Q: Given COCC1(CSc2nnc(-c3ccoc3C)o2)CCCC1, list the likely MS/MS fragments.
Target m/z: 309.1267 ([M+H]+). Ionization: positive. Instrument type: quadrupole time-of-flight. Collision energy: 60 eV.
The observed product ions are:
67.0556 11
77.0398 13
79.0430 4
79.0558 10
80.0635 7
81.0707 4
85.0119 12
91.0554 9
93.0709 36
95.0865 100
96.0454 30
106.0299 16
107.0375 36
108.0450 17
109.0290 21
112.0219 2
113.0067 53
140.0167 2
149.0353 3
CCS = 170.8
